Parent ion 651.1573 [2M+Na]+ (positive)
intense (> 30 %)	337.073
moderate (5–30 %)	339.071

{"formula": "C15H14N4O2S", "instrument": "Bruker timsTOF Pro 2", "collision_energy": "20 eV", "ccs": "263.6"}
